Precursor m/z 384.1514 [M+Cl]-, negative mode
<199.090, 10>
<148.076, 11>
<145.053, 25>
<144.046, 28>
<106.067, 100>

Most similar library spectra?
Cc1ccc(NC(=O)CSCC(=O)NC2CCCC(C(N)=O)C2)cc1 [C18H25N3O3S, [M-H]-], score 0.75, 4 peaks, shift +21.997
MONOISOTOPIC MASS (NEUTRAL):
349.1824
Which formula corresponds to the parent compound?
C18H27N3O2S
Which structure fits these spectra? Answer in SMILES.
CCN1CCCC(NC(=O)CSCC(=O)Nc2ccc(C)cc2)C1
Instrument:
Bruker timsTOF Pro 2
Energy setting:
60 eV
Collision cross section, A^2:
194.8
